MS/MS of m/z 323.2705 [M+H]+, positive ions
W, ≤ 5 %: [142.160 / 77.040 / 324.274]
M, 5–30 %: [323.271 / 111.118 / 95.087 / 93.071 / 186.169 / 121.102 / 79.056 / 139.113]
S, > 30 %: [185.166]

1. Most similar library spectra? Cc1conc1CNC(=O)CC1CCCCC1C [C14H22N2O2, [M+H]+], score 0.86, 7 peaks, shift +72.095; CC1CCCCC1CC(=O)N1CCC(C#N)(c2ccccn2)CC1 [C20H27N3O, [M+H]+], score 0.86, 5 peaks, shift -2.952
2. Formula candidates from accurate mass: C16H35FN2O3 (+0.2 ppm), C12H34N8S (+1.6 ppm), C19H34N2O2 (+3.7 ppm), C14H35ClN6 (+6.4 ppm); 7 CHNOPSFCl formulas within 10 ppm
3. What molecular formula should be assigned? C19H34N2O2
4. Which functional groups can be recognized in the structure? urea
5. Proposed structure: CCC1CCC(N(C)C(=O)NC(C2CCOCC2)C2CC2)CC1
6. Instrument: Bruker timsTOF Pro 2
7. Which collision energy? stepped 20/40/60 eV
